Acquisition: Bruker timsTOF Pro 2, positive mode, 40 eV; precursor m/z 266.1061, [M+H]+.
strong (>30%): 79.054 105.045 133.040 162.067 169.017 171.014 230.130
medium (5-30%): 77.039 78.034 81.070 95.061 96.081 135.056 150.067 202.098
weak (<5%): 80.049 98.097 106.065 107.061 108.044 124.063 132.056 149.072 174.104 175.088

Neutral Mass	265.0982
Precursor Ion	C13H17ClN3O+
Fragments	230.130 C13H16N3O+; 169.017 C7H6ClN2O+; 133.040 C7H5N2O+
Neutral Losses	ClH (hydrogen chloride) to 230.130
Formula	C13H16ClN3O
Rdbe	7
Groups	urea, pyridine, piperidine, aryl chloride
Smiles	Cc1c(Cl)cncc1NC(=O)N1CCCC2CC21
Name	N-(5-chloro-4-methylpyridin-3-yl)-2-azabicyclo[4.1.0]heptane-2-carboxamide
